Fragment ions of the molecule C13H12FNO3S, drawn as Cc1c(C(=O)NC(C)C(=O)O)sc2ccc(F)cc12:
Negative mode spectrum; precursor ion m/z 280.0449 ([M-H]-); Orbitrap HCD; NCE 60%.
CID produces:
(41.9981, 23) [CNO-] / (119.0300, 16) / (133.0457, 12) / (145.0116, 11) [C9H5S-] / (163.0221, 7) / (164.0099, 45) [C9H5FS-] / (165.0177, 100) [C9H6FS-]
